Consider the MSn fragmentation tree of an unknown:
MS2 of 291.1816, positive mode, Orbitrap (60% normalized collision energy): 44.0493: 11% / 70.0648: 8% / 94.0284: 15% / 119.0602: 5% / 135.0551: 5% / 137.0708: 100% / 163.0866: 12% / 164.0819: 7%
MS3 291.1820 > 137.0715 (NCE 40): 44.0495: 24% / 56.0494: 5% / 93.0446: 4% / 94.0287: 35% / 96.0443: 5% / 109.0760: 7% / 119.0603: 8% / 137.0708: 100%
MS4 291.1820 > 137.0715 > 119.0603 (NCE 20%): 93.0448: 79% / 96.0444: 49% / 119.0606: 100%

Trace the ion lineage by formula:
C15H23N4O2+ -(C8H14N2O)-> C7H9N2O+ -(H2O)-> C7H7N2+
- Precursor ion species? [M+H]+
- Which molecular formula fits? C15H22N4O2
- Suggested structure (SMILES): CCOc1cccc(N2CCN(C(=O)NC3CC3)CC2)n1
